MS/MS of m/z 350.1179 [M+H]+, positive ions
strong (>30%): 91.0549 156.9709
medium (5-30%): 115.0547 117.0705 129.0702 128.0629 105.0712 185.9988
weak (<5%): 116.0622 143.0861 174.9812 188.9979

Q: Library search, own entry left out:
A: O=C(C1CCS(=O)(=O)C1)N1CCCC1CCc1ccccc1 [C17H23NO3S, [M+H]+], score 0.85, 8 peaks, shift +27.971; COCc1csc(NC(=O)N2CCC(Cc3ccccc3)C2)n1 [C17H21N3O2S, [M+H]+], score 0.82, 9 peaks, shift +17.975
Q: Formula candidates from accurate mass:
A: C16H17ClFN5O (+0.2 ppm), C16H19N3O4S (+2.9 ppm), C12H25ClFNO5S (-5.7 ppm), C16H16FN3O5 (+9.2 ppm); 88 CHNOPSFCl formulas within 10 ppm
Q: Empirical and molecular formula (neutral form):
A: C16H19N3O4S
Q: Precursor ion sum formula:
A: C16H20N3O4S+
Q: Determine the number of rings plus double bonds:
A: 9
Q: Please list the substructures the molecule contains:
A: ester; methoxy; sulfonamide; benzene ring; piperidine; pyrazole
Q: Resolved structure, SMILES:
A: COC(=O)c1cc(S(=O)(=O)N2CCCC(c3ccccc3)C2)[nH]n1
Q: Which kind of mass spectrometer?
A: Bruker timsTOF Pro 2
Q: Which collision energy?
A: 60 eV
Q: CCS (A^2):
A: 181.1
